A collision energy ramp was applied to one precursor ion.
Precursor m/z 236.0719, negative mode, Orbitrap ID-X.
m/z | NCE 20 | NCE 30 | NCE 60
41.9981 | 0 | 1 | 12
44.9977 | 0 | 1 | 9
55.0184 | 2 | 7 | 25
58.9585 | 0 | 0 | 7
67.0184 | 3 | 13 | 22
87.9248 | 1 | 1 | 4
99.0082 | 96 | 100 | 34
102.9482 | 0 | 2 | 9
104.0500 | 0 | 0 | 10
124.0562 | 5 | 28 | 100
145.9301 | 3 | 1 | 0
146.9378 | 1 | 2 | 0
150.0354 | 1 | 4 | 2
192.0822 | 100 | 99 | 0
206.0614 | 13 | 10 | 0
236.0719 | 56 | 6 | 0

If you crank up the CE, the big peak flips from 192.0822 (C11H11FNO-) to 124.0562 (C7H7FN-).
adduct: [M-H]-
formula: C12H12FNO3
smiles: Cc1ccc(N2CC(C(=O)O)CC2=O)cc1F
